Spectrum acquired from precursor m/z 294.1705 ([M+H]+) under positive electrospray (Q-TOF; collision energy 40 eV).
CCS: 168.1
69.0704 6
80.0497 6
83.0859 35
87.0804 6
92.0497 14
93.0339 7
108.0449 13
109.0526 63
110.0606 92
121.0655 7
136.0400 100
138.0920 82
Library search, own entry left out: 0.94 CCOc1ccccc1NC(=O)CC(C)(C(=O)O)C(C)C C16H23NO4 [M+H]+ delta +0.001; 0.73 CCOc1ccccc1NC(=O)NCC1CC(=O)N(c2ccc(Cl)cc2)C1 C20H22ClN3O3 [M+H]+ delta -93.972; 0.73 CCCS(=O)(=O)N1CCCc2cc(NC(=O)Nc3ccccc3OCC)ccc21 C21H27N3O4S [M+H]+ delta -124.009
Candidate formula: C16H23NO4
Structure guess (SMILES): CCOc1ccccc1NC(=O)CC(CC)(CC)C(=O)O
